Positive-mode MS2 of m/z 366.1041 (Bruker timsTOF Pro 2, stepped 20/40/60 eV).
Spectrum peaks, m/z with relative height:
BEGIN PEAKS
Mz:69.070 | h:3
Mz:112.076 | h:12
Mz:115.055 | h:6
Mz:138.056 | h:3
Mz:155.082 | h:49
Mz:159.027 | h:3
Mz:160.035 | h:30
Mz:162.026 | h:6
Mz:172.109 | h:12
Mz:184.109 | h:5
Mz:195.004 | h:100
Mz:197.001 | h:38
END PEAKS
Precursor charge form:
[M+H]+
Provide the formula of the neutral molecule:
C17H20ClN3O2S
Top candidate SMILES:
Cc1c(CNC(=O)N2CCC(CC(N)=O)C2)sc2ccc(Cl)cc12
